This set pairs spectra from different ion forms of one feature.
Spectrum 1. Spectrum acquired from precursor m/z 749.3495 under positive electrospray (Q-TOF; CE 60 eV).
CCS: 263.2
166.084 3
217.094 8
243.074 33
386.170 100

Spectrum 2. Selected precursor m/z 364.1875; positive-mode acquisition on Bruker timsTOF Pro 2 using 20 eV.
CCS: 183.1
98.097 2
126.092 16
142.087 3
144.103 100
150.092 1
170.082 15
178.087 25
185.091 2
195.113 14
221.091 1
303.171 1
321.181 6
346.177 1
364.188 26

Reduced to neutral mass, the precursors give 363.1801 from 749.3495 as [2M+Na]+, 363.1802 from 364.1875 as [M+H]+.
formula	C18H25N3O5
fragments	from the [M+H]+ precursor, 195.113 C10H15N2O2+, 178.087 C10H12NO2+, 170.082 C8H12NO3+, 144.103 C7H14NO2+, 126.092 C7H12NO+
smiles	COCC(=O)Nc1cccc(CNC(=O)N2CCC(C(=O)O)C(C)C2)c1
name	1-({[3-(2-methoxyacetamido)phenyl]methyl}carbamoyl)-3-methylpiperidine-4-carboxylic acid
